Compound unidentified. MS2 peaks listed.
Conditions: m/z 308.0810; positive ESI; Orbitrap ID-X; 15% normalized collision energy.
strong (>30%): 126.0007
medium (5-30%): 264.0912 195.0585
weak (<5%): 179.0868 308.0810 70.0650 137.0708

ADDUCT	[M+H]+
FORMULA	C12H13N5O3S
SMILES	Cc1nscc1C(=O)N1CCC(n2cc(C(=O)O)nn2)C1
